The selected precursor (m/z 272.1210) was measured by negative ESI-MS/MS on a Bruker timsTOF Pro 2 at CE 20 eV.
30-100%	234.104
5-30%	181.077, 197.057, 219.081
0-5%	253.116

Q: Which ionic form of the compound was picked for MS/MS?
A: [M-H]-
Q: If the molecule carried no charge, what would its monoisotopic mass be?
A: 273.1277
Q: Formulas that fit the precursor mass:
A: C15H16FN3O (+2.0 ppm), C15H19N3S (-6.2 ppm), C10H22F2NO3P (-8.3 ppm), C9H21ClFN3O3 (+10.0 ppm); 16 CHNOPSFCl formulas within 10 ppm
Q: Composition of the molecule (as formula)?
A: C15H16FN3O
Q: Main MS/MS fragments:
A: 234.104 C15H12N3-, 219.081 C11H10FN3O-
Q: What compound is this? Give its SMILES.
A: O=C(c1cc[nH]n1)N(Cc1ccccc1F)C1CCC1
